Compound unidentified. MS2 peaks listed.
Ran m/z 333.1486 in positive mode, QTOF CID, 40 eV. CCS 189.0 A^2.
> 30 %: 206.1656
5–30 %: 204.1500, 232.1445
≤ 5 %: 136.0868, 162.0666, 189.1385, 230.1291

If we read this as [M+H]+, the neutral should be 333.1486 - 1.0073 = 332.1413 Da.
Of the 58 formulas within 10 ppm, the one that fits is C17H21ClN4O (+2.8 ppm, RDBE 9).
So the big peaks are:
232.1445 C13H18N3O+, loss of C4H4ClN
206.1656 C12H20N3+, loss of C5H2ClNO
204.1500 C12H18N3+, loss of C5H4ClNO
189.1385 C12H17N2+, loss of C5H5ClN2O
136.0868 C7H10N3+, loss of C10H12ClNO
Conclusion: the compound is CC1CCN(c2ccc(CNC(=O)c3cc(Cl)c[nH]3)cn2)CC1, formula C17H21ClN4O.
